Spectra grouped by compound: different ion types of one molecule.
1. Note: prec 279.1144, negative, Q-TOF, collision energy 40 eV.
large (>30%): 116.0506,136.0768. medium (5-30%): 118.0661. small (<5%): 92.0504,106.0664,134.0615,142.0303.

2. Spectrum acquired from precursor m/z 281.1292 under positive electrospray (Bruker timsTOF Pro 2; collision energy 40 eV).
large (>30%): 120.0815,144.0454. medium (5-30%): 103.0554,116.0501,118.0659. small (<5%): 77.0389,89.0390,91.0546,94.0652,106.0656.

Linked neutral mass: 280.1217 from 279.1144 as [M-H]-; 280.1219 from 281.1292 as [M+H]+
Identify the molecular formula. C17H16N2O2
Main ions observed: from the [M-H]- precursor, 136.0768 C8H10NO-; 134.0615 C8H8NO-; 118.0661 C8H8N-; 116.0506 C8H6N-; 106.0664 C7H8N-
Propose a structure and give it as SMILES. O=C(Nc1ccc(CCO)cc1)c1c[nH]c2ccccc12
Compound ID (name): N-[4-(2-hydroxyethyl)phenyl]-1H-indole-3-carboxamide
